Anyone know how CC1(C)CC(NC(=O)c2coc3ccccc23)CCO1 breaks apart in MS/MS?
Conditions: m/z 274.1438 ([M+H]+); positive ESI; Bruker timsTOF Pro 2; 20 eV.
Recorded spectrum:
large: [95.087 / 145.029 / 162.056 / 218.082]
medium: [113.097 / 274.145]
small: [83.087 / 188.071]
